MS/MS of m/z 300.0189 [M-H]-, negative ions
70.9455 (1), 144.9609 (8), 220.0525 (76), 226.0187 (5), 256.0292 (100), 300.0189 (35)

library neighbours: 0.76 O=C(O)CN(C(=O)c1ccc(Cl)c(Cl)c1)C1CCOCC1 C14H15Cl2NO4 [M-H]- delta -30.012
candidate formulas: C8H11F3N3O2PS (0.0 ppm), C10H9FN3O5P (-0.7 ppm), C14H8ClN3O3 (+2.5 ppm), C13H13Cl2NO3 (-3.6 ppm), C7H10F2N3O6P (-4.5 ppm); 27 CHNOPSFCl formulas within 5 ppm
formula: C13H13Cl2NO3
fragments: 256.0292 C12H12Cl2NO-; 220.0525 C12H11ClNO-; 144.9609 C6H3Cl2-
neutral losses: CO2 (carbon dioxide) to 256.0292
rdbe: 7
smiles: O=C(O)c1cc(Cl)c(Cl)cc1C(=O)N1CCCCC1
instrument: Orbitrap ID-X
collision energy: NCE 20%
